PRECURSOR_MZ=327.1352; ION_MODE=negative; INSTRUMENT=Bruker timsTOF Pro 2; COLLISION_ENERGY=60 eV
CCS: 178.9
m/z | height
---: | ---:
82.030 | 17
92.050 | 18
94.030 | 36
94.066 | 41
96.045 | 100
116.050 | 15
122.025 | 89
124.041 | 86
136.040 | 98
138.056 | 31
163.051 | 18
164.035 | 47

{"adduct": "[M-H]-", "formula": "C18H20N2O4", "smiles": "c12ccccc1CCC(O)C2NC(=O)Cn1c(C)cc(O)cc1=O"}
